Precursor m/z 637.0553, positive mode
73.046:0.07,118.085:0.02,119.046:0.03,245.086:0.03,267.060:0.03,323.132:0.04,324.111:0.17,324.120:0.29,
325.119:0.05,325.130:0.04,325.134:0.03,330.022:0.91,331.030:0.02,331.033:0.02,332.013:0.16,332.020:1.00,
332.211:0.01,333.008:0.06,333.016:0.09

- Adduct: [2M+Na]+
- How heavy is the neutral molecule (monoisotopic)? 307.0320
- State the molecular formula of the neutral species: C13H14BrN3O
- Label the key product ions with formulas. 330.022 C13H14BrN3NaO+
- Canonical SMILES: CN1CC(Nc2ccc(Br)cc2C#N)CCC1=O
- Compound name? 5-bromo-2-[(1-methyl-6-oxopiperidin-3-yl)amino]benzonitrile
- Instrument: Bruker timsTOF Pro 2
- Collision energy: stepped 20/40/60 eV
